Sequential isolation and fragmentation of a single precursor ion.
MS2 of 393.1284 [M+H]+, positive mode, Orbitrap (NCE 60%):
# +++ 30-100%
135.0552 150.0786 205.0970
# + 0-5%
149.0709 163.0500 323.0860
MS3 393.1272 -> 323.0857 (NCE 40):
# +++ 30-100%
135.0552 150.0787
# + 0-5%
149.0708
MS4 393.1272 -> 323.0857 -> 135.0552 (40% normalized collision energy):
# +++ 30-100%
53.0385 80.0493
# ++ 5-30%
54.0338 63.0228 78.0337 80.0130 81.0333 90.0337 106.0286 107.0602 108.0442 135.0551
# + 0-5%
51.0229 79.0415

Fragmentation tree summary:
C19H22FN2O4S+ -(C4H6O)-> C15H16FN2O3S+ -(C8H9FO2S)-> C7H7N2O+
FORMULA: C19H21FN2O4S
SMILES: Cc1cc(F)ccc1S(=O)(=O)Nc1ccc2c(c1)N(C)C(=O)C(C)(C)CO2
